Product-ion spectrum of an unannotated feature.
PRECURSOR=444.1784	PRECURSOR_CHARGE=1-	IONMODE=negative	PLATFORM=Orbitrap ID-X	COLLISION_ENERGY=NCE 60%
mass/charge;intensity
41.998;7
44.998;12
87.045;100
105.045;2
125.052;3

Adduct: [M+HCOO]-
Neutral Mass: 399.1806
Fragments: 87.045 C4H7O2-, 44.998 CHO2-, 41.998 CNO-
Diagnostic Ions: 41.998 = cyanate
Formula: C18H26FN3O6
Smiles: CC(C)C(=O)OCC1OC(n2ccc(N)nc2=O)C(C)(F)C1OC(=O)C(C)C
Name: Mericitabine
